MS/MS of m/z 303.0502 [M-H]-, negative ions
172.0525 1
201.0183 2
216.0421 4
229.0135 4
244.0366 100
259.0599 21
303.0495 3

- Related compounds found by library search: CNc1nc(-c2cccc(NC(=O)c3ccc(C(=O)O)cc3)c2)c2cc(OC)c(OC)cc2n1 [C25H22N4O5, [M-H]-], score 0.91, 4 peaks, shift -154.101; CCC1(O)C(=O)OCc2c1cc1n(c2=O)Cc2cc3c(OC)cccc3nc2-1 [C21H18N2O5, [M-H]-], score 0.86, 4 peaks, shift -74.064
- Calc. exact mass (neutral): 304.0583
- Formula: C15H12O7
- Which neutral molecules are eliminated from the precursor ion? CO2 (carbon dioxide) to 259.0599
- Based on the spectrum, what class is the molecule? Benzopyrans / 1-benzopyrans
- Structure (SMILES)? COc1cc2oc3c(c(=O)c2c(C(=O)O)c1O)COC(C)=C3
- Instrument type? Orbitrap ID-X
- CE: NCE 30%
